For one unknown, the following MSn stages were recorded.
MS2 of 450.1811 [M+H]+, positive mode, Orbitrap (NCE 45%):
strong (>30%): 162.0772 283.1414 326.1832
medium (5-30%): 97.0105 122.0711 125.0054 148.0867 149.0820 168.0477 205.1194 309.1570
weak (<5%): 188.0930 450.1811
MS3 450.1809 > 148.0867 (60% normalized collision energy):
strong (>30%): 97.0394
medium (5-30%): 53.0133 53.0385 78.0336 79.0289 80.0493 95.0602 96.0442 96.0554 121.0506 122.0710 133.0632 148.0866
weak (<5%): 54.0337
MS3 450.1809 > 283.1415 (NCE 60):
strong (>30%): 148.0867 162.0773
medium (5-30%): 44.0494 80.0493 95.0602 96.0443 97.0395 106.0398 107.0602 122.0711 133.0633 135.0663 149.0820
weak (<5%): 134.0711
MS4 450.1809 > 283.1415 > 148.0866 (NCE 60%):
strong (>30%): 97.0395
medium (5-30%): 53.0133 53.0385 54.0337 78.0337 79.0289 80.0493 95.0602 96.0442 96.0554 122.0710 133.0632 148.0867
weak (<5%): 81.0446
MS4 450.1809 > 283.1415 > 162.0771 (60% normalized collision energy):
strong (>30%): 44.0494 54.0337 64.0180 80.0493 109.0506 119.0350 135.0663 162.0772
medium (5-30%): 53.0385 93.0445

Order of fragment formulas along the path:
C21H24N9OS+ -(C13H14N6OS)-> C8H10N3+
C21H24N9OS+ -(C8H9NOS)-> C13H15N8+ -(C5H5N5)-> C8H10N3+
C21H24N9OS+ -(C8H9NOS)-> C13H15N8+ -(C6H7N3)-> C7H8N5+
formula	C21H23N9OS
smiles	O=C(Cc1cccs1)NCCn1ncc2c(N3CCN(c4ncccn4)CC3)ncnc21
